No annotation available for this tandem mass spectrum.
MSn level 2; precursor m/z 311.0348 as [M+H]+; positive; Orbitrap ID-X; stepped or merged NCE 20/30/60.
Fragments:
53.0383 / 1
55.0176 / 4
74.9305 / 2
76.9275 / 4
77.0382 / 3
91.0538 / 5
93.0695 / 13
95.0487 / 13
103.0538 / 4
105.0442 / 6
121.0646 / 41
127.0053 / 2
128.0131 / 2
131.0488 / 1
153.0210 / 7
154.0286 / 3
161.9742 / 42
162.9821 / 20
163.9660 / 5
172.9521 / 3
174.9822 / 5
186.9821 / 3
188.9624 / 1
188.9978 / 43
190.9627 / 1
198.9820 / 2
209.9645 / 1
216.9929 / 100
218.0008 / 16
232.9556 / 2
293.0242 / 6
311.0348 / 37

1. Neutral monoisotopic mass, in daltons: 310.0276
2. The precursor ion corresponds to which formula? C14H13Cl2N2O2+
3. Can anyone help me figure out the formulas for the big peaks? 216.9929 C8H7Cl2N2O+, 188.9978 C7H7Cl2N2+, 162.9821 C5H5Cl2N2+, 161.9742 C8HClNO+, 121.0646 C8H9O+
4. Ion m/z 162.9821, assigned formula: C5H5Cl2N2+
5. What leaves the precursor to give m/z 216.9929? C6H6O
6. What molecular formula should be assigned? C14H12Cl2N2O2
7. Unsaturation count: 9
8. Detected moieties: amide, benzene ring, pyridine, aryl chloride
9. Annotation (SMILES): CC(Oc1ccccc1)C(=O)Nc1ncc(Cl)cc1Cl
